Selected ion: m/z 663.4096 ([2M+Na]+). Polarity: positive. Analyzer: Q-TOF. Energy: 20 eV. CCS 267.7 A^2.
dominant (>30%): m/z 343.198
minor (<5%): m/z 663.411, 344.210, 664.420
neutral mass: 320.2100
formula: C18H28N2O3
precursor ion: C36H56N4NaO6+
